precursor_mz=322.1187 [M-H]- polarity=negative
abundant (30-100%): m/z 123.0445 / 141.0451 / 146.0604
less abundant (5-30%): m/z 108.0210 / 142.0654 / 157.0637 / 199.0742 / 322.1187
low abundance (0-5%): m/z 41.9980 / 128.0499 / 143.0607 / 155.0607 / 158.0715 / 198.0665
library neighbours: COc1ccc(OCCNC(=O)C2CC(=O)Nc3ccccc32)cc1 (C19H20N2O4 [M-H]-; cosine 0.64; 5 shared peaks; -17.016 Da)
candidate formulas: C13H17F4N3O2 (+0.9 ppm), C18H17N3O3 (-3.1 ppm), C11H22N3O6P (+4.2 ppm); 21 CHNOPSFCl formulas within 5 ppm
formula: C18H17N3O3
fragments: 199.0742 C11H9N3O-, 198.0665 C11H8N3O-, 157.0637 C9H7N3-, 141.0451 C9H5N2-, 123.0445 C7H7O2-
rdbe: 12
smiles: c1ccc2c(C=NNC(=O)COc3ccccc3OC)c[nH]c2c1
instrument: Orbitrap ID-X
collision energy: 30% (normalized)
